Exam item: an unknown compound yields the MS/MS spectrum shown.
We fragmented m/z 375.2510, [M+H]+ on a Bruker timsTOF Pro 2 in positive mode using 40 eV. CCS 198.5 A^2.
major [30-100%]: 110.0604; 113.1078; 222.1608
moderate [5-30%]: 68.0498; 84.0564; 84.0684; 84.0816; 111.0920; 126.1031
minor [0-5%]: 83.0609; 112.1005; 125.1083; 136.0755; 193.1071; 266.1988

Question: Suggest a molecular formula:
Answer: C19H30N6O2
Question: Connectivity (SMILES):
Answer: Cc1noc(C)c1CN1CCN(C(C)C(=O)Nc2ccnn2C(C)C)CC1
Question: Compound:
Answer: 2-{4-[(3,5-dimethyl-1,2-oxazol-4-yl)methyl]piperazin-1-yl}-N-[1-(propan-2-yl)-1H-pyrazol-5-yl]propanamide
